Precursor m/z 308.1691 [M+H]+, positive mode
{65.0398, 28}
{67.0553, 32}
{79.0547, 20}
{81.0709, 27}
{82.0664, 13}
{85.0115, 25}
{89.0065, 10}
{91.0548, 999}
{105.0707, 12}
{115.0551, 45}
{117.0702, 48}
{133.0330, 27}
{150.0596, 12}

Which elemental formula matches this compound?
C17H25NO2S
Write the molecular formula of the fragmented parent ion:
C17H26NO2S+
Write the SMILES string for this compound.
O=S1(=O)CCCC1CNC1CCC(Cc2ccccc2)C1
Instrument:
Bruker timsTOF Pro 2
CE:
60 eV
CCS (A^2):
176.9
